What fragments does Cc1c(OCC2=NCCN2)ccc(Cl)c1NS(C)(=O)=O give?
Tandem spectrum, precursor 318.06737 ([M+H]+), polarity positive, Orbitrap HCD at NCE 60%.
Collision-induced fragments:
m/z: 84.06782 55.04143 195.03174 44.04933 85.07565 54.03359
I(rel): 100 8 4 3 2 2
annotation: [C4H8N2+] [C3H5N+] [C9H8ClN2O+] [C2H6N+] [C4H9N2+] [C3H4N+]
